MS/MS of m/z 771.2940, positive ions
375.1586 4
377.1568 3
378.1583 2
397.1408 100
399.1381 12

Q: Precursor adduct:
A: [2M+Na]+
Q: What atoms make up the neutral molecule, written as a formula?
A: C19H23ClN4O2
Q: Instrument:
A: Bruker timsTOF Pro 2
Q: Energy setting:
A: 40 eV
Q: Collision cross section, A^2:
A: 268.0
